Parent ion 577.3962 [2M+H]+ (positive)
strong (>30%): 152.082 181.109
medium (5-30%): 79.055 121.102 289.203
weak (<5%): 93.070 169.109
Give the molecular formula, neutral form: C16H24N4O
Deduced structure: Cc1c(C(=O)N2CC(C3CC3)C2C2CC2)nnn1C(C)C
MS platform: Bruker timsTOF Pro 2
Collision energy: 40 eV
CCS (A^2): 238.0
